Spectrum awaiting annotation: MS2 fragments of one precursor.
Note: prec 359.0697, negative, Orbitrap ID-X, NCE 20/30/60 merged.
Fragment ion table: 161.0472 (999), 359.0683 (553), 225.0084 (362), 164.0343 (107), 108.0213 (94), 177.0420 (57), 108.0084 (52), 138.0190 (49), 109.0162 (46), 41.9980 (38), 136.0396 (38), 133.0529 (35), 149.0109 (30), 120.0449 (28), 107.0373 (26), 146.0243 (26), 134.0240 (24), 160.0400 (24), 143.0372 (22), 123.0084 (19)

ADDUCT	[M-H]-
FORMULA	C17H16N2O5S
GROUPS	lactam, aniline nitrogen, sulfonamide, benzene ring
SMILES	CC1Oc2ccc(S(=O)(=O)N3CCOc4ccccc43)cc2NC1=O
